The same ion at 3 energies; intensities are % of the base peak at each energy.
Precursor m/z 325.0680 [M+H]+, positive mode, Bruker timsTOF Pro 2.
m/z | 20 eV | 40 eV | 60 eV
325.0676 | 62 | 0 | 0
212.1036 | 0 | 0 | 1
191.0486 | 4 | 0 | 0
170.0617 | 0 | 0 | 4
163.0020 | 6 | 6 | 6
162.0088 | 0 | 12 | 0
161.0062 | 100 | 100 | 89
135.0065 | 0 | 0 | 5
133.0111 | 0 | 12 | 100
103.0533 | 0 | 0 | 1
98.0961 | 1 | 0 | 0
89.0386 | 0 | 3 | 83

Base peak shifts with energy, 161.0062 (C9H5OS+) first, then 133.0111 (C8H5S+) at the top of the ramp.
formula	C14H16N2O3S2
smiles	NS(=O)(=O)CC1CCN(C(=O)c2cc3ccccc3s2)C1
